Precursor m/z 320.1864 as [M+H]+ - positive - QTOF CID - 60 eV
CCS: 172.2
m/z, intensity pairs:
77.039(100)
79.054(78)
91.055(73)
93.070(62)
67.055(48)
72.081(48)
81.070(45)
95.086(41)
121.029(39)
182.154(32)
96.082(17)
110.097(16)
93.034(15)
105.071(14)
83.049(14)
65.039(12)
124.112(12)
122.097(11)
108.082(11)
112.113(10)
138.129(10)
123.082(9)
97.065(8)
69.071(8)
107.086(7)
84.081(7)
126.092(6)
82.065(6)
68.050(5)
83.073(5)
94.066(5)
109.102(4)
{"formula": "C18H25NO4", "smiles": "C1CC2(CCCN(CCOc3ccccc3C(=O)O)C2)CCO1"}
